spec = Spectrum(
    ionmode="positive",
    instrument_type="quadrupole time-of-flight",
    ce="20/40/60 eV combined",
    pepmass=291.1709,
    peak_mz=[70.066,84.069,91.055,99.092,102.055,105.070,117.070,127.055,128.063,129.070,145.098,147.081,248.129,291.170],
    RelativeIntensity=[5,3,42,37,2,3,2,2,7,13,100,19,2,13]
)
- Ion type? [M+H]+
- Empirical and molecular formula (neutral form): C16H22N2O3
- SMILES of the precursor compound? O=C(O)CN1CCN(C(=O)CCCc2ccccc2)CC1
